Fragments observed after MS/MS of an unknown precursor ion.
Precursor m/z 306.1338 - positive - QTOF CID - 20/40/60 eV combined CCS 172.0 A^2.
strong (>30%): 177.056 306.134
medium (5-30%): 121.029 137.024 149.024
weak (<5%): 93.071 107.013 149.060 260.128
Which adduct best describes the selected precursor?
[M+H]+
Monoisotopic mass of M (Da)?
305.1263
What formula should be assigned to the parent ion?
C16H20NO5+
Annotated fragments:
177.056 C10H9O3+, 149.024 C8H5O3+, 137.024 C7H5O3+, 121.029 C7H5O2+, 107.013 C6H3O2+
Give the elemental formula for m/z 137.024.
C7H5O3+
Determine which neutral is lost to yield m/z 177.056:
C6H11NO2
Write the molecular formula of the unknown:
C16H19NO5
RDBE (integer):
8
Functional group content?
carboxylic acid; amide; benzene ring; pyrrolidine
Which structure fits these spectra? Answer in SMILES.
c1cc2c(cc1C(=O)N1CCC(C)(C(=O)O)C1)OCCCO2
